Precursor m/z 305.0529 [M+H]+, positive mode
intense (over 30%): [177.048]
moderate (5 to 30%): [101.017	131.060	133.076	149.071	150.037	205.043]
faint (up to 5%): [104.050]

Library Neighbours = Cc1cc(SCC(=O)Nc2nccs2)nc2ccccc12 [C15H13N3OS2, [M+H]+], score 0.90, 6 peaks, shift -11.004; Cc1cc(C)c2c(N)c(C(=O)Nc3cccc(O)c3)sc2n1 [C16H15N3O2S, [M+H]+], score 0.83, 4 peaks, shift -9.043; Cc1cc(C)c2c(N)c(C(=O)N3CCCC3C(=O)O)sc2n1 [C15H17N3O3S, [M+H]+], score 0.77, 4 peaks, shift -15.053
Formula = C13H12N4OS2
Precursor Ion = C13H13N4OS2+
Smiles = C(Sc1nc(C)cc(C)c1C#N)C(=O)Nc1nccs1
Instrument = Orbitrap ID-X
Collision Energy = NCE 60%
